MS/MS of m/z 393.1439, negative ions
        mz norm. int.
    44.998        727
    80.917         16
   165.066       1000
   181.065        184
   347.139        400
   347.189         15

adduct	[M+HCOO]-
formula	C21H20N2O3
neutral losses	CH2O2 (formic acid from the adduct) to 347.139
smiles	c1cccc2c1C(C(=O)NCC(O)c1cccn1C)c1ccccc1O2
instrument	Orbitrap ID-X
collision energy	NCE 15
